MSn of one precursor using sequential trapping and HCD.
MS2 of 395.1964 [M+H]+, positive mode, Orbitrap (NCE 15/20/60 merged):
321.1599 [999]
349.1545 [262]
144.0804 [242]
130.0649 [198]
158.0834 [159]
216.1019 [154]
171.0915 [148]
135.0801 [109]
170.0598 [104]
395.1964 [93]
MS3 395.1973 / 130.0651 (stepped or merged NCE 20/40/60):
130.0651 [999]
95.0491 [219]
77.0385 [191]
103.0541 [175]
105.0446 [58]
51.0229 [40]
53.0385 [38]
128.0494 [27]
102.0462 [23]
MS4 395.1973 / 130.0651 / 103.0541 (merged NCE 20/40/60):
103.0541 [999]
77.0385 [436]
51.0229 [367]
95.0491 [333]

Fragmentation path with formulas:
C23H27N2O4+, minus C14H19NO4 gives C9H8N+, minus CHN gives C8H7+
Q: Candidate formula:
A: C23H26N2O4
Q: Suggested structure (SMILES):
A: c1(OCC(=O)NC(Cc2c[nH]c3ccccc23)C(=O)OCC)ccc(CC)cc1
